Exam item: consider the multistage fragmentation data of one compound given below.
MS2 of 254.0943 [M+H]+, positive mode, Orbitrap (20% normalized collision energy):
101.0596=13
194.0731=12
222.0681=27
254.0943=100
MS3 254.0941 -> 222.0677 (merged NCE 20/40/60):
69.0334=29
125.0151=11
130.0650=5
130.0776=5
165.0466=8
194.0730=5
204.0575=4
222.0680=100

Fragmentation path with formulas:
C13H17ClNO2+ -(CH4O)-> C12H13ClNO+
{"formula": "C13H16ClNO2", "smiles": "COC(=O)C1CCNCC1c1ccc(Cl)cc1"}
